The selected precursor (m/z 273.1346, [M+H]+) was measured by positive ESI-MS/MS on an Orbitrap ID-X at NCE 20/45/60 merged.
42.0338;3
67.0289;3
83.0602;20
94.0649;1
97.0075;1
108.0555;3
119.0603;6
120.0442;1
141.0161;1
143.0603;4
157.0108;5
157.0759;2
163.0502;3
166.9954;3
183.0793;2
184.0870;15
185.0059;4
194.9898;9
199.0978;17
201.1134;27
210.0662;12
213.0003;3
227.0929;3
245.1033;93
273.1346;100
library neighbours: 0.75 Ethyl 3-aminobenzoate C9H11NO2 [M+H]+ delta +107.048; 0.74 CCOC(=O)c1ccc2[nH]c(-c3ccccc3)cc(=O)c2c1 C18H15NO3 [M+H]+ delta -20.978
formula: C14H16N4O2
precursor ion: C14H17N4O2+
smiles: CCOC(=O)c1ccc(Nc2nc(C)cc(N)n2)cc1
